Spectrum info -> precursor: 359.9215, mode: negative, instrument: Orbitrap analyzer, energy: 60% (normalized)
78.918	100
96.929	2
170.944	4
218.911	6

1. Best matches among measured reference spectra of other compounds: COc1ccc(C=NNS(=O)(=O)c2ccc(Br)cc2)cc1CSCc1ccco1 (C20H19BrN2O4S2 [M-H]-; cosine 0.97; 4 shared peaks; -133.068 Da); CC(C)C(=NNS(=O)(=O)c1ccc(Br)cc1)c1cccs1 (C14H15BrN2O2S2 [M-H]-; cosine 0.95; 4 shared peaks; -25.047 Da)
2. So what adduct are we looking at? [M-H]-
3. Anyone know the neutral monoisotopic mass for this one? 360.9287
4. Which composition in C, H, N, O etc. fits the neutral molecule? C11H9BrClN3O2S
5. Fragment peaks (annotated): 218.911 C6H4BrO2S-
6. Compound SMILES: c1ccc(Cl)nc1NNS(=O)(=O)c1ccc(Br)cc1
